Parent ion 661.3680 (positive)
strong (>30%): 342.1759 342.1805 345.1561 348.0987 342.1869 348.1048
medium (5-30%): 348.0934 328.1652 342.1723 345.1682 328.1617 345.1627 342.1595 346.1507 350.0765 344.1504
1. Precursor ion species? [2M+Na]+
2. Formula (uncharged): C17H25N3O3
3. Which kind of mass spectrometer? Bruker timsTOF Pro 2
4. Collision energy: 40 eV
5. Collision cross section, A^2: 260.5
